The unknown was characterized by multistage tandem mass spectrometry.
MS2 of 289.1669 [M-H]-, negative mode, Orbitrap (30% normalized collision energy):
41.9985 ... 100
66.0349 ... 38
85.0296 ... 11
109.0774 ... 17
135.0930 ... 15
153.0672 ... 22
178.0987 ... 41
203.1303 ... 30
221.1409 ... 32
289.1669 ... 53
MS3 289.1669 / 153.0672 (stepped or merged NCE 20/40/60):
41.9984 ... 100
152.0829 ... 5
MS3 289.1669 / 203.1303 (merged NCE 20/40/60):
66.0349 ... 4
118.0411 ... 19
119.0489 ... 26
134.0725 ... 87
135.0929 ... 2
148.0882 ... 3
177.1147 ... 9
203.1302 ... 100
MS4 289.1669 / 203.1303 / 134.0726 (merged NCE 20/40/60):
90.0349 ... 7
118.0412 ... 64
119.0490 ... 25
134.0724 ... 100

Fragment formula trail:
C15H21N4O2-, minus C8H12N2 gives C7H9N2O2-
C15H21N4O2-, minus C4H6O2 gives C11H15N4-, minus C4H7N gives C7H8N3-
Q: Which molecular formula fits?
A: C15H22N4O2
Q: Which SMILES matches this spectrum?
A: CC(C)c1cc(C(=O)N2CCN(C(=O)C3CC3)CC2)n[nH]1
